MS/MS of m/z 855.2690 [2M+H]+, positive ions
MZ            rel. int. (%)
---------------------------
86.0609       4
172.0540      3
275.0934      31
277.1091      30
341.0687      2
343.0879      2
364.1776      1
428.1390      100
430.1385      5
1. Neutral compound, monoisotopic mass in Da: 427.1314
2. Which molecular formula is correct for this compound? C20H21N5O4S
3. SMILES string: c1cncc(-n2cc(C(=O)Nc3ccc(C)c(S(=O)(=O)N4CCOCC4)c3)cn2)c1
4. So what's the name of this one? N-[4-methyl-3-(morpholine-4-sulfonyl)phenyl]-1-(pyridin-3-yl)-1H-pyrazole-4-carboxamide
5. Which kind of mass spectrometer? Bruker timsTOF Pro 2
6. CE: 60 eV
7. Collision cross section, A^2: 288.1
